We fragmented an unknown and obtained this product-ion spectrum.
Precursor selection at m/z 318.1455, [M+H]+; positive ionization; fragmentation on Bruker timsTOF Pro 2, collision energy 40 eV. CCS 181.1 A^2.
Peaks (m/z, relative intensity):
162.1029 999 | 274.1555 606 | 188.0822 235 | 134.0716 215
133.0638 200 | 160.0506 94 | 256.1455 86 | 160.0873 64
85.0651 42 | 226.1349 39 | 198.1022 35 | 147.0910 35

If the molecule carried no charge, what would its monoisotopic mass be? 317.1376. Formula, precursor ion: C16H20N3O4+. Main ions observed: 274.1555 C15H20N3O2+; 256.1455 C15H18N3O+; 188.0822 C10H10N3O+; 162.1029 C9H12N3+; 160.0873 C9H10N3+; 160.0506 C8H6N3O+; 134.0716 C7H8N3+; 85.0651 C5H9O+. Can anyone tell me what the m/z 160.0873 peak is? C9H10N3+. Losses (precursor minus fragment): CO2 (carbon dioxide) to 274.1555. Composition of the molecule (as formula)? C16H19N3O4. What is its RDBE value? 9. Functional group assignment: carboxylic acid; amide; benzene ring; pyrazole. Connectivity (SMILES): CCn1ncc2ccc(NC(=O)C3(C(=O)O)CCOCC3)cc21.
